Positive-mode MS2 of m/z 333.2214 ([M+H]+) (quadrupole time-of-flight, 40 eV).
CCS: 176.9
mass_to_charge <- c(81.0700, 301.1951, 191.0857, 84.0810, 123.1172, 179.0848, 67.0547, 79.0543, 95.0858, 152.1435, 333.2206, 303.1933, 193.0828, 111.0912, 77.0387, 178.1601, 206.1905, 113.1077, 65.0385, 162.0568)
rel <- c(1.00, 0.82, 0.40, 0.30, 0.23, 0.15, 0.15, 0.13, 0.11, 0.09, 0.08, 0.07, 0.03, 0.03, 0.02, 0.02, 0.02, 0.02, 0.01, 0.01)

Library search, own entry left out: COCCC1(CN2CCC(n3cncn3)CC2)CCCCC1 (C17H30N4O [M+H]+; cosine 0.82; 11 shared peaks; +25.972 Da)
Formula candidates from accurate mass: C14H26F2N6O (+1.5 ppm), C16H32N2O3S (+2.3 ppm), C21H32OS (-9.8 ppm); 16 CHNOPSFCl formulas within 10 ppm
Which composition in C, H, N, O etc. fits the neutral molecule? C16H32N2O3S
Losses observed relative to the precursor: CH4O (methanol) to 301.1951
Give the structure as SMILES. C(COC)C1(CN2CCCC(NS(C)(=O)=O)C2)CCCCC1
